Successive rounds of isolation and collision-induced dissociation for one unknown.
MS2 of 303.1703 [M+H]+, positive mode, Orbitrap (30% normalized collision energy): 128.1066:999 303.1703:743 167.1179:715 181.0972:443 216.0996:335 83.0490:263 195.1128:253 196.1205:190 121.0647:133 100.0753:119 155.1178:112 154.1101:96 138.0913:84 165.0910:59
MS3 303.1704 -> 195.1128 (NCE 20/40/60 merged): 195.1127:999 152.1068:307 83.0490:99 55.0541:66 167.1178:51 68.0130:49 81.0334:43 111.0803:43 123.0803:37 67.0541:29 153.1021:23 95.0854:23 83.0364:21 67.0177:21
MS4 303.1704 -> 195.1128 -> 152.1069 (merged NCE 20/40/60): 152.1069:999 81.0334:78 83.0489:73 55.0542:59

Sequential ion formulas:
C17H23N2O3+ -(C7H8O)-> C10H15N2O2+ -(CHNO)-> C9H14NO+
- What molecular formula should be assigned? C17H22N2O3
- Deduced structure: Cc1ccccc1OCC(=O)NN=C1CC(=O)CC(C)(C)C1
